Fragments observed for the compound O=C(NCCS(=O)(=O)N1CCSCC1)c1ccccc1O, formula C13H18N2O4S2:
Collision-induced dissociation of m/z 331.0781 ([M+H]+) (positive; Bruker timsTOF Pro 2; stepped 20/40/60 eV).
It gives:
mz, I(rel), annotation
93.0339, 9, C6H5O+
104.0535, 19, C4H10NS+
121.0287, 100, C7H5O2+
164.0711, 9, C9H10NO2+
211.0573, 3, C6H15N2O2S2+
228.0331, 85, C9H10NO4S+
Ion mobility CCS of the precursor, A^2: 175.3
